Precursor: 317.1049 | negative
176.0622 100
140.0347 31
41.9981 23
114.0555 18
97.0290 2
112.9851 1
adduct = [M-H]-
formula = C15H15FN4O3
smiles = O=C(Nc1ccnn1-c1ccc(F)cc1)NC1CC(C(=O)O)C1
instrument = Orbitrap ID-X
collision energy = 30% (normalized)
